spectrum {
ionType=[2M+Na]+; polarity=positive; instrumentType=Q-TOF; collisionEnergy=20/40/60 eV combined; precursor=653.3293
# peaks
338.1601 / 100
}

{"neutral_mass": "315.1695", "formula": "C16H21N5O2"}
